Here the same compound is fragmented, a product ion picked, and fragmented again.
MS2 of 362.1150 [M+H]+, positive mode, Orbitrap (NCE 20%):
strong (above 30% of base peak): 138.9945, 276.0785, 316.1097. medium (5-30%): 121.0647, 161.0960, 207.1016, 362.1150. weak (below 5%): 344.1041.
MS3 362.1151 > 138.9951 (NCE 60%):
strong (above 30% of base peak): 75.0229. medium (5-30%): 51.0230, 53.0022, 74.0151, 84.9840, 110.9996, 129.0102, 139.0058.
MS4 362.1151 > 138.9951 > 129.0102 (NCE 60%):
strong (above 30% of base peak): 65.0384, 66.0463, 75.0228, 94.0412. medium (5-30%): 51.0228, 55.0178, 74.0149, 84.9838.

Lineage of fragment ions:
C19H21ClNO4+ -(C12H17NO3)-> C7H4ClO+
Formula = C19H20ClNO4
Class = Benzenoids > Benzene and substituted derivatives > Phenoxyacetic acid derivatives
Smiles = CC(C)(Oc1ccc(CCNC(=O)c2ccc(Cl)cc2)cc1)C(=O)O
Name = bezafibrate
